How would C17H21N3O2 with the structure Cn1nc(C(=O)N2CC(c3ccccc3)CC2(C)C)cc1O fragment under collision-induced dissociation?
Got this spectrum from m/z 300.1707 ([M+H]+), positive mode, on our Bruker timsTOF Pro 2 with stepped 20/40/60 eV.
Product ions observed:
(91.055,8.2) (C7H7+) | (115.055,6.6) (C9H7+) | (117.070,27.6) (C9H9+) | (125.035,100.0) (C5H5N2O2+)
(129.070,2.1) (C10H9+) | (131.086,2.9) (C10H11+) | (142.062,11.7) (C5H8N3O2+) | (154.062,12.2) (C6H8N3O2+)
(159.117,14.0) (C12H15+) | (244.109,16.3) (C13H14N3O2+) | (300.171,46.9) (C17H22N3O2+)
